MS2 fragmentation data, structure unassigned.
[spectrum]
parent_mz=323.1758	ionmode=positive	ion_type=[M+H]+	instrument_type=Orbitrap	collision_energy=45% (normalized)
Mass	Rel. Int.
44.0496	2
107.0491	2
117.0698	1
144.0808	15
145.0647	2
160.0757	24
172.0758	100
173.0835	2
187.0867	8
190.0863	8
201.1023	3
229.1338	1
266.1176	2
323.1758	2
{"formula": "C20H22N2O2", "smiles": "Cc1ccc2[nH]c(CNCCCOc3ccccc3)cc(=O)c2c1"}
